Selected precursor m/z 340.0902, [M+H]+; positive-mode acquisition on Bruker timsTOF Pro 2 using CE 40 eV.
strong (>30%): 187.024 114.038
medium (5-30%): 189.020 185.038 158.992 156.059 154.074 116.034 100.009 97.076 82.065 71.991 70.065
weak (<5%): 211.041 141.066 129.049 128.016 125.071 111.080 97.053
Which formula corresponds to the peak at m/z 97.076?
C5H9N2+
m/z 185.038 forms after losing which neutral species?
C6H9N3S
What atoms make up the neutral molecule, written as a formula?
C13H17N5O2S2
What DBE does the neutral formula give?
8
Structure, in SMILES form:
c1(CSc2nnc(N3CCCC3)s2)cc(=O)n(C)c(=O)n1C
